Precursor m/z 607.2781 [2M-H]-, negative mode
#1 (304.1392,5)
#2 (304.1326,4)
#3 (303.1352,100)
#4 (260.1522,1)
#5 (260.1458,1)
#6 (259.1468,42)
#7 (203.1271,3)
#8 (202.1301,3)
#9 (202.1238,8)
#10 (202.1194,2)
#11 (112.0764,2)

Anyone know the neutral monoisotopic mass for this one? 304.1423. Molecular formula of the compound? C16H20N2O4. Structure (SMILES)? c1cc(CNC(=O)C2CCCC2)ccc1C(=O)NCC(=O)O. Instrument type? Bruker timsTOF Pro 2. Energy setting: 40 eV. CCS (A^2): 247.1.
